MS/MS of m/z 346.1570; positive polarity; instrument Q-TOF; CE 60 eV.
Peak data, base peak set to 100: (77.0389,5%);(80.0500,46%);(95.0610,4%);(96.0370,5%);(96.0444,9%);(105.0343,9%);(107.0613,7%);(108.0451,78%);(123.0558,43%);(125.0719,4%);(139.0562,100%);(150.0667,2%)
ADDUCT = [M+H]+
NEUTRAL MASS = 345.1489
FORMULA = C18H20FN3O3
FRAGMENTS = 139.0562 C8H8FO+, 123.0558 C6H7N2O+, 96.0444 C5H6NO+, 96.0370 C6H5F+, 80.0500 C5H6N+
DIAGNOSTIC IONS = 77.0389 = phenyl
SMILES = COc1ccc(CC(C)C(=O)N2CCc3nc[nH]c(=O)c3C2)cc1F
